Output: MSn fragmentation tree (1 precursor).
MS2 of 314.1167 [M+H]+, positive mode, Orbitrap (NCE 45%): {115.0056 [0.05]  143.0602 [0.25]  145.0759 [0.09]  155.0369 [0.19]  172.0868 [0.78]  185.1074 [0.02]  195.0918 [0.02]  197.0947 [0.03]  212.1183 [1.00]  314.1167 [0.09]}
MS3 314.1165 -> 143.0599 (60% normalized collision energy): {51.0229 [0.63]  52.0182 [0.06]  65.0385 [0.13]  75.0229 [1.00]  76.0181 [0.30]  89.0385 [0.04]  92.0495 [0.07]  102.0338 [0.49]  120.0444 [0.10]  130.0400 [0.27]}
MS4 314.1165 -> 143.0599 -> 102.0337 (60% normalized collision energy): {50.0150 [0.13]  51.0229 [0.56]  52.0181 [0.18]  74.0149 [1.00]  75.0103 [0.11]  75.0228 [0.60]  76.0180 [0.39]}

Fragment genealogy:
C16H17ClN5+ -(C7H10ClN3)-> C9H7N2+ -(C2H3N)-> C7H4N+
formula: C16H16ClN5
smiles: Cc1nc2ccccc2nc1N1CC(Cn2cc(Cl)cn2)C1
